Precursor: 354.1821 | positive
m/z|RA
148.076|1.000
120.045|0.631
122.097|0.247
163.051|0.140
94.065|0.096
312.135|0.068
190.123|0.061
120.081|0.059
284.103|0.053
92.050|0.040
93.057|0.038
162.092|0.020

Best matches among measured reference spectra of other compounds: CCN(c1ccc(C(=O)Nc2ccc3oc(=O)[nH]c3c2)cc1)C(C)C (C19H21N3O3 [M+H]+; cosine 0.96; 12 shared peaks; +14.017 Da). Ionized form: [M+H]+. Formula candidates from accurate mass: C20H23N3O3 (+2.5 ppm), C10H24FN9O2S (-2.7 ppm), C15H24ClN7O (+4.9 ppm), C18H22F3N3O (+9.4 ppm); 45 CHNOPSFCl formulas within 10 ppm. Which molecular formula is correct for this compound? C20H23N3O3. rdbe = 11. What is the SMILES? CCN(c1ccc(C(=O)Nc2ccc3c(c2)oc(=O)n3C)cc1)C(C)C. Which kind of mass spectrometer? Bruker timsTOF Pro 2. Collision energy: 40 eV. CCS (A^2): 196.7.
